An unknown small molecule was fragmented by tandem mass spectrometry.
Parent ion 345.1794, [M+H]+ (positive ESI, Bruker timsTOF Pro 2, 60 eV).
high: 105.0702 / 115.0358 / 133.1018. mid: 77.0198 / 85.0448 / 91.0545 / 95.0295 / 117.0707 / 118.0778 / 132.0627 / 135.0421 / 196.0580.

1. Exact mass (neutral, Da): 344.1712
2. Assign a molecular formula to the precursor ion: C17H24F3N2O2+
3. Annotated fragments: 115.0358 C6H5F2+; 105.0702 C8H9+; 91.0545 C7H7+
4. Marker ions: 91.0545 = benzyl/tropylium
5. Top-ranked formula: C17H23F3N2O2
6. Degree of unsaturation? 6
7. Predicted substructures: alcohol, urea, benzene ring, piperidine, trifluoromethyl
8. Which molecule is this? 4-hydroxy-4-(trifluoromethyl)-N-[(2,4,6-trimethylphenyl)methyl]piperidine-1-carboxamide
9. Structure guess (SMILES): Cc1cc(C)c(CNC(=O)N2CCC(O)(C(F)(F)F)CC2)c(C)c1
